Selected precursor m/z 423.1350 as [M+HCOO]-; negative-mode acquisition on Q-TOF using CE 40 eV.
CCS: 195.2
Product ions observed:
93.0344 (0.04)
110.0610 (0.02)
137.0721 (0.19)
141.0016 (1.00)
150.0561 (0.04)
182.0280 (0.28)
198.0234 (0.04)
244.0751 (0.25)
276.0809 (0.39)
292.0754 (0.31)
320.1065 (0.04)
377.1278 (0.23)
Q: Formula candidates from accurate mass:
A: C17H19F5N2O2 (+0.3 ppm), C17H22N4O4S (+1.6 ppm), C11H27N2O10P (-9.3 ppm); 122 CHNOPSFCl formulas within 10 ppm
Q: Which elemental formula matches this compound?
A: C17H22N4O4S
Q: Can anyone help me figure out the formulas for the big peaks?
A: 292.0754 C13H14N3O3S-, 276.0809 C13H14N3O2S-, 141.0016 C6H5O2S-
Q: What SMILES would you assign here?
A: c1c(C2CN(S(=O)(=O)c3ccc(C(=O)NC)cc3)CCO2)cnn1CC
